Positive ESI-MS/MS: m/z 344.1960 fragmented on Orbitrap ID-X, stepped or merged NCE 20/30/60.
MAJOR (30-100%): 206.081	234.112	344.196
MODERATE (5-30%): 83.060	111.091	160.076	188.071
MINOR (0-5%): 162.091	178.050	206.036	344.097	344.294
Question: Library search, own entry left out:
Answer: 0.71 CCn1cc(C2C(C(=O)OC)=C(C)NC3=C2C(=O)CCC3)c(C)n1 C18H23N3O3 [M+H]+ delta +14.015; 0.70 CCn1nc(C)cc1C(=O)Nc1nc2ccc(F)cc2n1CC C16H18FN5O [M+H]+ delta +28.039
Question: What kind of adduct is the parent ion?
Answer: [M+H]+
Question: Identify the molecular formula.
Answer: C19H25N3O3
Question: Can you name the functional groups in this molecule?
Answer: ester, ketone, pyrazole
Question: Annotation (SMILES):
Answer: CCOC(=O)C1=C(C)NC2=C(C(=O)CCC2)C1c1cnn(CC)c1C
